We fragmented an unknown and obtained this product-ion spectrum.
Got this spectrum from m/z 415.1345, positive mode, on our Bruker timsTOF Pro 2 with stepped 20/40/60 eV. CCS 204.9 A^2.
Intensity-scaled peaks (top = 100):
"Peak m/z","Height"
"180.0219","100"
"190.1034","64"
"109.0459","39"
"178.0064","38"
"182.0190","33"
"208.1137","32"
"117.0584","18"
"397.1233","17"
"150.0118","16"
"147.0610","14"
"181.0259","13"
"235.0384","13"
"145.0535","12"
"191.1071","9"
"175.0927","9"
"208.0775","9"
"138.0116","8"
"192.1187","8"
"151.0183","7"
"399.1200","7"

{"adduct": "[M+H]+", "formula": "C21H20ClFN4O2", "groups": "amide; alcohol; benzene ring; piperidine; aryl fluoride; aryl chloride", "smiles": "O=C(c1cn(-c2ccc(Cl)cc2)nn1)N1CCC(O)(Cc2ccc(F)cc2)CC1"}
